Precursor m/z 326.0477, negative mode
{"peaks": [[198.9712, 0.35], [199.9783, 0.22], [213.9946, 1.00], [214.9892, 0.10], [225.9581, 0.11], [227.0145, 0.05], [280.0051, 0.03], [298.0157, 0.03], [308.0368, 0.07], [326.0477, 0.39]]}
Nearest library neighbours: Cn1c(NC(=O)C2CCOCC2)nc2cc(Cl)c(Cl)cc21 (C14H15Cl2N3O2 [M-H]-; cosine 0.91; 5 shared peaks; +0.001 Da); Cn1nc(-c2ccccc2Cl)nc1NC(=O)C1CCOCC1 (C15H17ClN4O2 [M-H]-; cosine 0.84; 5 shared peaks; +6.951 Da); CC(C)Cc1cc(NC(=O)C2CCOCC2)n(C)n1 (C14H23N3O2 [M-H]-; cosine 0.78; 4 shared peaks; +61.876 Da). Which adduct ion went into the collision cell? [M-H]-. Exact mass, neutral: 327.0541. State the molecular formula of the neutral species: C14H15Cl2N3O2. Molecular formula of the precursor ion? C14H14Cl2N3O2-. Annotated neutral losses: H2O (water) to 308.0368. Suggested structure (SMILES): CC1CCOC1C(=O)Nc1nc2cc(Cl)c(Cl)cc2n1C. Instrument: Bruker timsTOF Pro 2. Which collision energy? 40 eV. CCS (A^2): 174.6.
